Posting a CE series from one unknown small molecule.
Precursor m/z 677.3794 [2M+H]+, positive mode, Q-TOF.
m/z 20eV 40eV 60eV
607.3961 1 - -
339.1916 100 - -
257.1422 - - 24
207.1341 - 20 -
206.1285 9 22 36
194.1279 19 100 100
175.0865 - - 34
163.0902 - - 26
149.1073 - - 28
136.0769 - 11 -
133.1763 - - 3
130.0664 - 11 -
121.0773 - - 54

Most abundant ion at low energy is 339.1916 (C18H23N6O+); at high energy it is 194.1279 (C10H16N3O+).
Q: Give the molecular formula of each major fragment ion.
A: 339.1916 C18H23N6O+, 257.1422 C14H17N4O+, 206.1285 C11H16N3O+, 194.1279 C10H16N3O+, 175.0865 C10H11N2O+, 149.1073 C9H13N2+, 130.0664 C9H8N+, 121.0773 C7H9N2+
Q: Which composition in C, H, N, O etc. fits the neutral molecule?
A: C18H22N6O
Q: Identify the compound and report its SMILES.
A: Cc1nc(NCC2CCC(=O)N(C)C2c2cnn(C)c2)ccc1C#N
